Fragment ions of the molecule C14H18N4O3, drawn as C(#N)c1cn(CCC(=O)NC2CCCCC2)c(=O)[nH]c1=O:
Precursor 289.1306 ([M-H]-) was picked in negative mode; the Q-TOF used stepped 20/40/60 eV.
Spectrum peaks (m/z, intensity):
121.041:150[C6H5N2O-] 136.015:999[C5H2N3O2-] 202.135:141 218.130:39[C12H16N3O-] 246.126:207[C13H16N3O2-] 289.131:748[C14H17N4O3-]
CCS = 171.5
